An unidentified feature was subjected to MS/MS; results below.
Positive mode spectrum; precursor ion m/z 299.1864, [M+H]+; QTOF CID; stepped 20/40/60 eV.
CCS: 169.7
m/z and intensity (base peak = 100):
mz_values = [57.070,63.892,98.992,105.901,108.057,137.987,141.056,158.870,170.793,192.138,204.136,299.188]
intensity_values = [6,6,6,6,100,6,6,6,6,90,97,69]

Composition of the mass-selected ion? C17H23N4O+
Which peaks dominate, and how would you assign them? 192.138 C12H18NO+, 141.056 C10H7N+, 108.057 C5H6N3+
The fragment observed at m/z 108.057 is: C5H6N3+
Determine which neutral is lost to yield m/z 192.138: C5H5N3
Q: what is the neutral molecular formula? C17H22N4O
2D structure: CCN1CCOC(CNc2cnccn2)C1c1ccccc1
